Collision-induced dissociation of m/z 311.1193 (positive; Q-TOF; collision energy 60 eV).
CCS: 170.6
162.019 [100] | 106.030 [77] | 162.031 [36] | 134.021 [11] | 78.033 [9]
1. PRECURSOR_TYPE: [M+H]+
2. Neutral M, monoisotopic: 310.1129
3. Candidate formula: C15H16F2N2O3
4. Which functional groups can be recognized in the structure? amide, benzene ring
5. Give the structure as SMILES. C(NC(=O)c1cccc2oc(=O)[nH]c12)C1CCC(F)(F)CC1
6. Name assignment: N-[(4,4-difluorocyclohexyl)methyl]-2-oxo-2,3-dihydro-1,3-benzoxazole-4-carboxamide
